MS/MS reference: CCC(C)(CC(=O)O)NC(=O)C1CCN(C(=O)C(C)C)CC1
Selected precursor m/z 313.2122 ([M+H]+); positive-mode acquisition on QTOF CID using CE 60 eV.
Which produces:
{"ions": [[84.0809,1.000],[112.0759,0.876],[94.0653,0.384],[111.0915,0.094],[68.0499,0.073],[73.0647,0.064],[97.0649,0.056],[77.0390,0.053],[82.0648,0.050],[93.0574,0.040],[69.0702,0.038],[72.0803,0.027],[67.0545,0.023]]}
Collision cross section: 171.9
